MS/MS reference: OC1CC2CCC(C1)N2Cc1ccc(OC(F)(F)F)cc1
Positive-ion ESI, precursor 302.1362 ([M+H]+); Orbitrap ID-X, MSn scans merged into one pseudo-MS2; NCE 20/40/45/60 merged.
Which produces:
57.0135 = 27 / 59.0291 = 9 / 63.0229 = 12 C5H3+ / 68.9945 = 59 CF3+ / 83.0291 = 48 / 89.0385 = 4 C7H5+ / 109.0447 = 100 / 139.0552 = 5 C8H8FO+ / 175.0365 = 85 C8H6F3O+ / 302.1366 = 37 C15H19F3NO2+
